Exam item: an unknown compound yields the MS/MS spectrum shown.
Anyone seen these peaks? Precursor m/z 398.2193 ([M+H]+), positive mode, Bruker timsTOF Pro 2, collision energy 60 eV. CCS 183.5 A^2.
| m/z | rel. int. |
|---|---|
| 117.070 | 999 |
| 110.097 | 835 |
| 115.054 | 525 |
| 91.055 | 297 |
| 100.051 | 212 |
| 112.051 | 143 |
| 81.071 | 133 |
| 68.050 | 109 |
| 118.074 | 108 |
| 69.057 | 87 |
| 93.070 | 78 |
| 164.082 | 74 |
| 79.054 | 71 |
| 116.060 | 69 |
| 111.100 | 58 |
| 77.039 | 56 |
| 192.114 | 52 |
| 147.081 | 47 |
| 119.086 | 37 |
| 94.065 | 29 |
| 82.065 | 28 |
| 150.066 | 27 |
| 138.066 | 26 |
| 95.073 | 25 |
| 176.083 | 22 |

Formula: C21H27N5O3
Groups: urea, benzene ring, pyrrolidine
Smiles: Cn1c(C2C(C3CC3)CCN2C(=O)NCc2cccc3c2CCOC3)n[nH]c1=O
